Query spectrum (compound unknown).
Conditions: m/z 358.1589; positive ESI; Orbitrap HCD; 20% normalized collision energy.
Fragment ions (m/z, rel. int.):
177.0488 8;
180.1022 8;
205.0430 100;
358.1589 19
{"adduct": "[M+H]+", "neutral_mass": "357.1511", "formula": "C19H23N3O2S", "rdbe": "10", "groups": "ketone, methoxy, nitrile, thioether, pyridine", "smiles": "COCCn1c(C)cc(C(=O)CSc2nc(C)cc(C)c2C#N)c1C"}
